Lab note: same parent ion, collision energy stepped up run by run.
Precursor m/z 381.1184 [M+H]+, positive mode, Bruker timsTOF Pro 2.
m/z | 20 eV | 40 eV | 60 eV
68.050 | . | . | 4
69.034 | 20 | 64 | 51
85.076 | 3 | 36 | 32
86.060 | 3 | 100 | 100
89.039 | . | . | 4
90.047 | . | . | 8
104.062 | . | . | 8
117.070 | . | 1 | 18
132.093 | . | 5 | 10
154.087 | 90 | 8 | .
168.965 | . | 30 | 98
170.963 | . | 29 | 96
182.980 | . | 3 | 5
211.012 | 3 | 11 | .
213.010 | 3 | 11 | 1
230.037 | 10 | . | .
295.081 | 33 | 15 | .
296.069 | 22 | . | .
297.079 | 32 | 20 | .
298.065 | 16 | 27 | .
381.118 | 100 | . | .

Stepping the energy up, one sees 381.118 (C18H26BrN2O2+) lose its lead to 86.060 (C4H8NO+).
- Formula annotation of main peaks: 295.081 C14H20BrN2+, 211.012 C10H12Br+, 154.087 C8H12NO2+, 117.070 C9H9+, 86.060 C4H8NO+, 85.076 C4H9N2+, 69.034 C4H5O+
- Which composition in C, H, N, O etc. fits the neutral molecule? C18H25BrN2O2
- What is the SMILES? CC(C)(CNC(=O)CCCNC(=O)C1CC1)c1ccc(Br)cc1
